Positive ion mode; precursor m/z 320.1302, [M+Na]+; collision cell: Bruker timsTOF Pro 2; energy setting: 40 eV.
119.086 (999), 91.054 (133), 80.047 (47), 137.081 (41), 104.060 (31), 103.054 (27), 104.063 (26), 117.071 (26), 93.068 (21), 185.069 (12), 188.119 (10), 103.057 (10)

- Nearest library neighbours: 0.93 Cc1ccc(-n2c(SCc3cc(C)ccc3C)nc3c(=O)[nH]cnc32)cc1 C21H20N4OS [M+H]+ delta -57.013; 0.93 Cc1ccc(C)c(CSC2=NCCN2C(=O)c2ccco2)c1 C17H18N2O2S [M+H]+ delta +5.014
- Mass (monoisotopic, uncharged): 297.1399
- Candidate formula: C15H23NO3S
- Assign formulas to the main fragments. 119.086 C9H11+, 91.054 C7H7+, 80.047 C3H7NNa+
- Best-matching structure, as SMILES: S(=O)(=O)(Cc1cc(C)ccc1C)C(C)C(=O)NC(C)C
